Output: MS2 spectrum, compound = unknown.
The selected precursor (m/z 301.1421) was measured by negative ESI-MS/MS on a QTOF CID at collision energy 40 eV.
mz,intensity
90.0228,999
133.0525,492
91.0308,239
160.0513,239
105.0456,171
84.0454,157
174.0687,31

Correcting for [M-H]-, the parent compound comes out at 301.1421 + 1.0073 = 302.1494 Da.
Accurate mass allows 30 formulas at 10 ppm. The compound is C14H18N6O2 (+0.8 ppm, 9 rings plus double bonds).
Explained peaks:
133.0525 C6H5N4-, loss of C8H12N2O2
105.0456 C6H5N2-, loss of C8H12N4O2
84.0454 C4H6NO-, loss of C10H11N5O
Pieces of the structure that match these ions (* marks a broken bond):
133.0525 *c1cnc2c(c1)nnn2C
84.0454 *N1CCCC1=O
The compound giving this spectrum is 3-methyl-N-[1-(2-oxopyrrolidin-1-yl)propan-2-yl]-3H-[1,2,3]triazolo[4,5-b]pyridine-6-carboxamide, C14H18N6O2, SMILES c1nc2c(cc1C(=O)NC(C)CN1CCCC1=O)nnn2C.
